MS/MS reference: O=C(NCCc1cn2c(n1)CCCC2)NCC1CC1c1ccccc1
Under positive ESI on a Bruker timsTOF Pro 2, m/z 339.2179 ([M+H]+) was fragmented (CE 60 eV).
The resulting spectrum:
91.055 | 0.09 (C7H7+)
107.061 | 0.30 (C6H7N2+)
108.069 | 0.19 (C6H8N2+)
136.101 | 0.36 (C8H12N2+)
149.108 | 1.00 (C9H13N2+)
192.114 | 0.21 (C10H14N3O+)
Ion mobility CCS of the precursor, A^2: 180.7
